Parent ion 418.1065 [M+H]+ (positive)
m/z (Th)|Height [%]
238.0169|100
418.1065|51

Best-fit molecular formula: C19H19N3O6S. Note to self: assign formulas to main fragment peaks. 238.0169 C10H8NO4S+. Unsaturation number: 12. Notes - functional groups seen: amide, lactam, sulfonamide, benzene ring, piperazine, furan. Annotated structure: N1(c2cccc(C(=O)N3CCN(C(=O)c4ccco4)CC3)c2)C(=O)CCS1(=O)=O. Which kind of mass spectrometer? Orbitrap ID-X. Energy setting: NCE 20.
